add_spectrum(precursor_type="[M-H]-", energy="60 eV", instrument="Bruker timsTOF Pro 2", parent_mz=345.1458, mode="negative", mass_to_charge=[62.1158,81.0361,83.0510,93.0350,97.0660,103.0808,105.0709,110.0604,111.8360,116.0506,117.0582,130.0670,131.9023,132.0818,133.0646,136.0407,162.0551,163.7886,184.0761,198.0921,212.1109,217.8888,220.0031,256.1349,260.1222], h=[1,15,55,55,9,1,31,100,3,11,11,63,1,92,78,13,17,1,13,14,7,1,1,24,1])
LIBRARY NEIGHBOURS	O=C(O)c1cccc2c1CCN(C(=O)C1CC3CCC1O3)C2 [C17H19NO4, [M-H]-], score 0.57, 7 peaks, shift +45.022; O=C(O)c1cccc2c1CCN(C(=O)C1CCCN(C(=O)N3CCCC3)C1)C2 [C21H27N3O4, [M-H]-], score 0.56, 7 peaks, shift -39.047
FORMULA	C18H22N2O5
RDBE	9
SMILES	CCOc1ccccc1C(=O)N1CCN(C(=O)C2(C(=O)O)CC2)CC1
NAME	1-[4-(2-ethoxybenzoyl)piperazine-1-carbonyl]cyclopropane-1-carboxylic acid
